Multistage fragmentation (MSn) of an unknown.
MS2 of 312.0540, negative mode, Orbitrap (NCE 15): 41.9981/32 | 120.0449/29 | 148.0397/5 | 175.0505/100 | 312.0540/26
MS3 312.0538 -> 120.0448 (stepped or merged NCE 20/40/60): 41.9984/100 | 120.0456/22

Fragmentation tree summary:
C16H11ClN3O2- -(C9H5ClN2O)-> C7H6NO-
ADDUCT: [M-H]-
FORMULA: C16H12ClN3O2
SMILES: O=C(NCc1nc(-c2ccc(Cl)cc2)no1)c1ccccc1
